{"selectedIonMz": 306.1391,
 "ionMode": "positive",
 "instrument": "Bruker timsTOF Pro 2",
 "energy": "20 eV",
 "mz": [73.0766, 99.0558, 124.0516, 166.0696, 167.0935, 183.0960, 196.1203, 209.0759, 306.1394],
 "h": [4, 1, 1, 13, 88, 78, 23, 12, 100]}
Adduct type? [M+H]+
Based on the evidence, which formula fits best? C14H19N5OS
Which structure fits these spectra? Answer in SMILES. Cn1cc(NC(=O)NCCN2CCc3sccc3C2)cn1
Name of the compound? 3-(1-methyl-1H-pyrazol-4-yl)-1-(2-{4H,5H,6H,7H-thieno[3,2-c]pyridin-5-yl}ethyl)urea
